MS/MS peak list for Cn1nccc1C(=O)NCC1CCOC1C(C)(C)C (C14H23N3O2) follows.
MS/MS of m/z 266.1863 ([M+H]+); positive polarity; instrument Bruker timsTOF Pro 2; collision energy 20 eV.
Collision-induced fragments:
- over 30%: 109.041,126.067,138.067,266.187
- 5 to 30%: 95.061,123.118,140.144,141.128
CCS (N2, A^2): 170.0
